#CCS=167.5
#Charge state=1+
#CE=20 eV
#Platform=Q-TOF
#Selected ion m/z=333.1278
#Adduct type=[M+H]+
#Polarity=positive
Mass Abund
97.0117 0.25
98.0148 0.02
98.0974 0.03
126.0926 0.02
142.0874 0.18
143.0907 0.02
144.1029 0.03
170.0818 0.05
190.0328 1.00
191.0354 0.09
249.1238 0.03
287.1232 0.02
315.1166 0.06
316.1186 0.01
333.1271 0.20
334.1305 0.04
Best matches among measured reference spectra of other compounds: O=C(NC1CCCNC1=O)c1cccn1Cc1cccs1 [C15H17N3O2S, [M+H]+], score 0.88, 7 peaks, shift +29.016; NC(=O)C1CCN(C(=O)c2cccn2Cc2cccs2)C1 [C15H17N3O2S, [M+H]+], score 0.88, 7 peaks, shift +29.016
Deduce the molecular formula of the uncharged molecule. C17H20N2O3S
In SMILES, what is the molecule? CC1(C(=O)O)CCCN(C(=O)c2cccn2Cc2cccs2)C1
